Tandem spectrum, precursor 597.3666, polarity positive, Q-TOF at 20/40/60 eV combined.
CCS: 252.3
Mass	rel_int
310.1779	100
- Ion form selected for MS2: [2M+Na]+
- Exact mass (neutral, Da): 287.1885
- What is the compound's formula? C18H25NO2
- Assign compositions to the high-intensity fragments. 310.1779 C18H25NNaO2+
